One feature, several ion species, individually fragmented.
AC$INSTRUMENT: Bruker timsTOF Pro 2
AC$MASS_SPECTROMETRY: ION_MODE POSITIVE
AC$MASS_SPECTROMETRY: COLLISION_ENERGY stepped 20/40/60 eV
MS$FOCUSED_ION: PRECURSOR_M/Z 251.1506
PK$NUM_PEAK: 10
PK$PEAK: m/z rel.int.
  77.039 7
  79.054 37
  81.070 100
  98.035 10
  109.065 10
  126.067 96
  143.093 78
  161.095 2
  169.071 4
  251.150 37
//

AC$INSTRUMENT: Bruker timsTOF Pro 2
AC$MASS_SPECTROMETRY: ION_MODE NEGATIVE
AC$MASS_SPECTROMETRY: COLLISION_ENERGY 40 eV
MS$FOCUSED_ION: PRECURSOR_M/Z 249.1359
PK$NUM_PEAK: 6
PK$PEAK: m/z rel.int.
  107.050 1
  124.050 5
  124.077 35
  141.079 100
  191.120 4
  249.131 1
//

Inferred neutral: 250.1433 from 251.1506 as [M+H]+; 250.1432 from 249.1359 as [M-H]-
- What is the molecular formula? C12H18N4O2
- Peak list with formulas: from the [M-H]- precursor, 141.079 C5H9N4O-, 124.077 C7H10NO-, 124.050 C5H6N3O-
- Structure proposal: O=C(NCCCc1nc(=O)[nH][nH]1)C1CC2CC2C1
- Name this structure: (1R,3r,5S)-N-[3-(5-oxo-2,5-dihydro-1H-1,2,4-triazol-3-yl)propyl]bicyclo[3.1.0]hexane-3-carboxamide
